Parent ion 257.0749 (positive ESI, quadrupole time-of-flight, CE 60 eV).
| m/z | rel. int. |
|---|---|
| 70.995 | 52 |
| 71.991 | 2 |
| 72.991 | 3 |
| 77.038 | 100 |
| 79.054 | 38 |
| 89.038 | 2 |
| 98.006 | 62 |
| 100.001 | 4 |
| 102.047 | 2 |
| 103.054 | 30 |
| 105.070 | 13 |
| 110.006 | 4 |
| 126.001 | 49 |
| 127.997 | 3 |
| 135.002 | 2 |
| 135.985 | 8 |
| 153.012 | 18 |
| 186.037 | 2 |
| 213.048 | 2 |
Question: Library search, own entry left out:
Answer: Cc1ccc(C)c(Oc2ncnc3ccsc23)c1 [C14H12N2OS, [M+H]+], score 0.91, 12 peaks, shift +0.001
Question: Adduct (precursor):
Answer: [M+H]+
Question: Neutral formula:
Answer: C14H12N2OS
Question: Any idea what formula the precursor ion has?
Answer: C14H13N2OS+
Question: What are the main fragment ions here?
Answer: 153.012 C6H5N2OS+; 135.985 C6H2NOS+; 105.070 C8H9+; 103.054 C8H7+; 79.054 C6H7+; 77.038 C6H5+
Question: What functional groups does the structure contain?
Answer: benzene ring, thiophene, pyrimidine
Question: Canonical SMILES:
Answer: CCc1cccc(Oc2ncnc3ccsc23)c1
